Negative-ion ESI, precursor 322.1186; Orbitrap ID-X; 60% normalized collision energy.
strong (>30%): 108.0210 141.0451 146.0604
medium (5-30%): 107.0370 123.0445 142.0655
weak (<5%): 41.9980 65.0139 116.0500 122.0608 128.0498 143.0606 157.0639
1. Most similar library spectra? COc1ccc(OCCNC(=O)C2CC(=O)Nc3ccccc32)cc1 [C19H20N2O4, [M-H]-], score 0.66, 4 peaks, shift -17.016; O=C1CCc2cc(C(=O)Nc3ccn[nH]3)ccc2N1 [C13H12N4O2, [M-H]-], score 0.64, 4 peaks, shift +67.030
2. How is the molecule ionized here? [M-H]-
3. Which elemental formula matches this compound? C18H17N3O3
4. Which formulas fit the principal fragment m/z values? 141.0451 C9H5N2-, 128.0498 C9H6N-, 123.0445 C7H7O2-
5. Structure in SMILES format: COc1ccccc1OCC(=O)NN=Cc1c[nH]c2ccccc12
